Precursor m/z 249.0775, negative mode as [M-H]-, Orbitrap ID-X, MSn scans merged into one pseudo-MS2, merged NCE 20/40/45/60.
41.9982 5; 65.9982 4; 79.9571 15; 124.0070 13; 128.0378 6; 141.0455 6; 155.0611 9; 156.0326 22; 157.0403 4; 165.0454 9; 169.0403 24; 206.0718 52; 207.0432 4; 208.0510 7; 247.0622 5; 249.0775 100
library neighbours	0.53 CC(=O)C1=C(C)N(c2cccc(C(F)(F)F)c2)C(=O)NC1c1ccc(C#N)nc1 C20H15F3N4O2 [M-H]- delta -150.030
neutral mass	250.0855
formula	C14H10N4O
precursor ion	C14H9N4O-
diagnostic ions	41.9982 = cyanate
rdbe	12
class	Pyridines and derivatives / Bipyridines and oligopyridines
groups	nitrile; pyridine; imidazole
name	Olprinone
smiles	Cc1[nH]c(=O)c(C#N)cc1-c1ccc2nccn2c1
